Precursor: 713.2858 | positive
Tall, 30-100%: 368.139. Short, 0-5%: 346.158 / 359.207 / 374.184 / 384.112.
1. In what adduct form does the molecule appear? [2M+Na]+
2. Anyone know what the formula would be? C18H20FN3O3
3. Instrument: Bruker timsTOF Pro 2
4. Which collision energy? 20/40/60 eV combined
5. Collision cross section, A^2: 247.6
